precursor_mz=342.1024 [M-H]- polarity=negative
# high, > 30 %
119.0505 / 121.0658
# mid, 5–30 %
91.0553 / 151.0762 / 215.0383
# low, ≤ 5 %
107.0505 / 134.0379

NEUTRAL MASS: 343.1090
FORMULA: C15H21NO6S
SMILES: COCc1ccc(OC)c(S(=O)(=O)N2CCCCC2C(=O)O)c1
INSTRUMENT: Bruker timsTOF Pro 2
COLLISION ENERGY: 40 eV
CCS: 175.3
